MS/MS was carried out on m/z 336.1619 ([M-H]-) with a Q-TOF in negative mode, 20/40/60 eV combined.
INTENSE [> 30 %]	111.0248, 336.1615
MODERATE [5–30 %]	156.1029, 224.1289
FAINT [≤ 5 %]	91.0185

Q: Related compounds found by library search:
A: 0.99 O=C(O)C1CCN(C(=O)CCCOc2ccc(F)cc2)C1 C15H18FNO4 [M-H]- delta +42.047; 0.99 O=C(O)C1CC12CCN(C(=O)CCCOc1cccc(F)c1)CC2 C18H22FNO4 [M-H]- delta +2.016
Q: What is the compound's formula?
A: C18H24FNO4
Q: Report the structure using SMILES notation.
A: O=C(O)CCC1CCCN(C(=O)CCCOc2ccccc2F)C1
